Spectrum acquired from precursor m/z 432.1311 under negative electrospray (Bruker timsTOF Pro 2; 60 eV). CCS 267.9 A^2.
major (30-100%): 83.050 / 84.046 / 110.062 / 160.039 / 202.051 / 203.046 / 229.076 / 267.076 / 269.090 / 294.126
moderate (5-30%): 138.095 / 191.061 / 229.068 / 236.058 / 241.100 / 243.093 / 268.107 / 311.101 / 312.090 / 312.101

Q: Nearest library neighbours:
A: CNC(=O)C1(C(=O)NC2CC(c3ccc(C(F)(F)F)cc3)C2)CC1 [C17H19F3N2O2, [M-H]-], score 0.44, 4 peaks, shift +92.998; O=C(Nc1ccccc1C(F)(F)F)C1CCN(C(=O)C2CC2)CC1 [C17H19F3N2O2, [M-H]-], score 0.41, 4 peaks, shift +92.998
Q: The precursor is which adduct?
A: [M+Cl]-
Q: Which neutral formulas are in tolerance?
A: C19H22F3N3O3 (+0.9 ppm), C15H32N3O3PS2 (-1.4 ppm), C15H27NO11 (+8.3 ppm), C17H24FN5O3S (+8.3 ppm); 110 CHNOPSFCl formulas within 10 ppm
Q: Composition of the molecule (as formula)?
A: C19H22F3N3O3
Q: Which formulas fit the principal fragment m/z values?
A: 311.101 C15H14F3N2O2-; 269.090 C13H12F3N2O-; 268.107 C13H13F3N3-; 160.039 C7H5F3N-; 110.062 C6H8NO-; 84.046 C4H6NO-; 83.050 C5H7O-
Q: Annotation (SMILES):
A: CC(=O)Nc1cc(C(=O)N2CCC(NC(=O)C3CC3)CC2)cc(C(F)(F)F)c1
Q: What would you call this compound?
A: N-{1-[3-acetamido-5-(trifluoromethyl)benzoyl]piperidin-4-yl}cyclopropanecarboxamide
